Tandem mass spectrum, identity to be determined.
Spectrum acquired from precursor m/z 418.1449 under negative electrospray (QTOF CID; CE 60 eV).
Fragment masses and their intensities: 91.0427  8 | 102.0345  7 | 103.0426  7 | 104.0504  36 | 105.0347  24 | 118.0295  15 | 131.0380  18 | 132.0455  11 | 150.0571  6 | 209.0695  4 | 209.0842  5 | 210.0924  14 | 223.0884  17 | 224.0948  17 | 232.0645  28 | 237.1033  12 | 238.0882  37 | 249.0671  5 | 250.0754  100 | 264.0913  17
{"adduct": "[M-H]-", "neutral_mass": "419.1515", "precursor_ion": "C20H24N3O5S-", "fragments": "238.0882 C15H12NO2-; 105.0347 C7H5O-; 104.0504 C7H6N-", "formula": "C20H25N3O5S", "rdbe": "10", "groups": "amide, methoxy, sulfonamide, carbamate, benzene ring", "smiles": "CCN(CC)S(=O)(=O)c1ccc(C)c(NC(=O)c2ccc(NC(=O)OC)cc2)c1"}
